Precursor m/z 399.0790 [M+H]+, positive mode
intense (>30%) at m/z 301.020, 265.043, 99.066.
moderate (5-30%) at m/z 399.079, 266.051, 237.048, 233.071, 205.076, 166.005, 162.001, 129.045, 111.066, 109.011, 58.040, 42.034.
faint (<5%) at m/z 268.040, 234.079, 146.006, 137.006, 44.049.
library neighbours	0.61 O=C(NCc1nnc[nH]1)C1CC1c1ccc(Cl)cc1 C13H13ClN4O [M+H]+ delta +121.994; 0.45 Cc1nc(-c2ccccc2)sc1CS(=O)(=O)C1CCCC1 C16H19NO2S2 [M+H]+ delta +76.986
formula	C18H15ClN6OS
precursor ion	C18H16ClN6OS+
fragments	301.020 C15H10ClN2OS+; 265.043 C15H9N2OS+; 237.048 C14H9N2S+; 233.071 C15H9N2O+; 205.076 C14H9N2+; 129.045 C8H5N2+; 99.066 C3H7N4+
rdbe	14
smiles	Cc1nnc(SCc2nc3ccccc3c(=O)n2-c2ccccc2Cl)n1N
instrument	Orbitrap ID-X, MSn scans merged into one pseudo-MS2
collision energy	NCE 20/30/40/60 merged
